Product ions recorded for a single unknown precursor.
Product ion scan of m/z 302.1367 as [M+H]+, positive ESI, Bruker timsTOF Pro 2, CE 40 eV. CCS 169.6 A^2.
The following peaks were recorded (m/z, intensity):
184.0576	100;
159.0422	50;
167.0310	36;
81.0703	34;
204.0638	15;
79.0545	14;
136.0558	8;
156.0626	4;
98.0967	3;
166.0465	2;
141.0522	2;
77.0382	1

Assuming [M+H]+, what neutral mass results? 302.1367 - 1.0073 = 301.1294 Da.
Mass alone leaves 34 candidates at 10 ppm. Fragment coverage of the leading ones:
C10H16FN7O3 -1.5 ppm, 100%
C15H18F3NO2 +1.5 ppm, 100%
C13H15N7O2 +2.3 ppm, 100%
C11H20N5O3P -3.2 ppm, 96%
C12H20ClN5O2 -3.7 ppm, 83%
Coverage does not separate C15H18F3NO2 from C13H15N7O2; the formula is C15H18F3NO2 (+1.5 ppm, RDBE 6).
Assign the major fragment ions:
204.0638 C9H9F3NO+, loss of C6H10O
159.0422 C8H6F3+, loss of C7H13NO2
98.0967 C6H12N+, loss of C9H7F3O2
81.0703 C6H9+, loss of C9H10F3NO2
79.0545 C6H7+, loss of C9H12F3NO2
Taken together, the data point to O=C(Cc1cccc(C(F)(F)F)c1)NC1CCC(O)CC1 (C15H18F3NO2).
